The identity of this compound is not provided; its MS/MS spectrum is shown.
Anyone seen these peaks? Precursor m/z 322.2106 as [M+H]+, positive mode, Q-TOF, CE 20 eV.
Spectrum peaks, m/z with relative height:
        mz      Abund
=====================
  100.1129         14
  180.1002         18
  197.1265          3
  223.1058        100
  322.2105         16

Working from [M+H]+: M = 322.2106 - 1.0073 = 321.2033 Da.
Q: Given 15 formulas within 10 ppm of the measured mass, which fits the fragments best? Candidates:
C15H26F3N3O +1.6 ppm, 100%
C13H23N9O +2.4 ppm, 100%
C12H27N5O5 +6.6 ppm, 100%
C13H23N9O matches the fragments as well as C15H26F3N3O; still, the formula is C15H26F3N3O (+1.6 ppm, RDBE 3).
Taking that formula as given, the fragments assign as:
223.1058 C9H14F3N2O+, loss of C6H13N
180.1002 C8H13F3N+, loss of C7H14N2O
100.1129 C6H14N+, loss of C9H13F3N2O
Here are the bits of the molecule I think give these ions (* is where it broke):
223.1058 *C(=O)NCC1CCN(CC(F)(F)F)CC1
180.1002 *CC1CCN(CC(F)(F)F)CC1
100.1129 *NCC1(C)CCC1
Result: 3-[(1-methylcyclobutyl)methyl]-1-{[1-(2,2,2-trifluoroethyl)piperidin-4-yl]methyl}urea | C15H26F3N3O | CC1(CNC(=O)NCC2CCN(CC(F)(F)F)CC2)CCC1
